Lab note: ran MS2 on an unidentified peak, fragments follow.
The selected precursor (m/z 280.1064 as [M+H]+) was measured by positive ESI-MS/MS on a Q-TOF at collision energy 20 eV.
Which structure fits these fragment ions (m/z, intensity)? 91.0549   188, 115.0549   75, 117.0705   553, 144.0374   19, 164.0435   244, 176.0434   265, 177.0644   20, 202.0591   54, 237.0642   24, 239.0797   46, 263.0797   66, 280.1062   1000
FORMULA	C14H12F3N3
SMILES	FC(F)(F)c1ccnc(NC2CC2c2ccccc2)n1
